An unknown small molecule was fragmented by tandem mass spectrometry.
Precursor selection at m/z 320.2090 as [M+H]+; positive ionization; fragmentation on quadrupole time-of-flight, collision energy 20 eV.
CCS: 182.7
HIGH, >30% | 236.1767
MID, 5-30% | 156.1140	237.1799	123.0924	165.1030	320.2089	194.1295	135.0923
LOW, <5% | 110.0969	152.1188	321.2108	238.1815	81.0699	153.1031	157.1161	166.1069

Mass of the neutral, [M+H]+ basis: 320.2090 - 1.0073 = 319.2017 Da
Of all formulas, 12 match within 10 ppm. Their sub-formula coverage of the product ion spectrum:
C13H26FN5O3 -0.8 ppm, 32%
C16H25N5O2 +2.8 ppm, 89%
C11H26ClN9 +5.5 ppm, 75%
m/z 156.1140 fits C7H14N3O+ from C16H25N5O2 but has no sub-formula in C11H26ClN9.
Taking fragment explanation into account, C16H25N5O2 ranks highest (+2.8 ppm; RDBE 7).
Here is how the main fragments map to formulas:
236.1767 C13H22N3O+, loss of C3H4N2O
194.1295 C10H16N3O+, loss of C6H10N2O
165.1030 C9H13N2O+, loss of C7H13N3O
156.1140 C7H14N3O+, loss of C9H12N2O
135.0923 C8H11N2+, loss of C8H15N3O2
123.0924 C7H11N2+, loss of C9H15N3O2
110.0969 C7H12N+, loss of C9H14N4O2
What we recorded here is N-[(5-tert-butyl-1,2,4-oxadiazol-3-yl)methyl]-1-(5-methyl-1,2,4-oxadiazol-3-yl)cyclohexan-1-amine, with formula C16H25N5O2 and SMILES Cc1nc(C2(NCc3noc(C(C)(C)C)n3)CCCCC2)no1.
